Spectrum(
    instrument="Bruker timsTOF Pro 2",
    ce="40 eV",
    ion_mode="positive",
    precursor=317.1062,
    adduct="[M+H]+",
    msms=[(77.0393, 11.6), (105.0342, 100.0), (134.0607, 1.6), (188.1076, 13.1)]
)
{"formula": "C17H17ClN2O2", "smiles": "O=C(c1ccccc1)N1CCCC(Oc2ccc(Cl)cn2)C1"}
